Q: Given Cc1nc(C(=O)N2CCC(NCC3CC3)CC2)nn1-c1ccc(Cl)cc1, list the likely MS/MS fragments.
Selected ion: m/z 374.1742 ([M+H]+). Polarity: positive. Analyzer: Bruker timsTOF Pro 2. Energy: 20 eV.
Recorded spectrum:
> 30 %	291.101 [C14H16ClN4O+] 374.176 [C19H25ClN5O+]
5–30 %	237.055 [C10H10ClN4O+] 303.102 [C15H16ClN4O+] 320.128 [C15H19ClN5O+]
≤ 5 %	84.081 [C5H10N+] 220.028 [C10H7ClN3O+] 249.054 [C11H10ClN4O+] 356.165 [C19H23ClN5+]
Ion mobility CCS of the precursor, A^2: 194.6
